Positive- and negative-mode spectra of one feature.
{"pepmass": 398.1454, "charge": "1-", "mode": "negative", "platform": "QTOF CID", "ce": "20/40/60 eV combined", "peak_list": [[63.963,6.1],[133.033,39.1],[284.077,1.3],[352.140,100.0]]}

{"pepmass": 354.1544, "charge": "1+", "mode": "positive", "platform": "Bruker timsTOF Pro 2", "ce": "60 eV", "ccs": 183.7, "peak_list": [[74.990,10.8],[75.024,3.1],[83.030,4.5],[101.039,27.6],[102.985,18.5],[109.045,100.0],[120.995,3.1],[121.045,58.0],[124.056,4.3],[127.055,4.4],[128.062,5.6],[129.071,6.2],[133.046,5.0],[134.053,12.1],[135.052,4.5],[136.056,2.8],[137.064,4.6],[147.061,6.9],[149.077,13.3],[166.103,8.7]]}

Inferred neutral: 353.1472 from 398.1454 as [M+HCOO]-, 353.1471 from 354.1544 as [M+H]+
FORMULA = C18H24FNO3S
FRAGMENTS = from the [M+H]+ precursor, 149.077 C10H10F+; 134.053 C9H7F+; 121.045 C8H6F+; 109.045 C7H6F+; 102.985 C3H3O2S+
NAME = 3-(cyclopentanesulfonyl)-N-{[1-(4-fluorophenyl)cyclopropyl]methyl}propanamide
SMILES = O=C(CCS(=O)(=O)C1CCCC1)NCC1(c2ccc(F)cc2)CC1
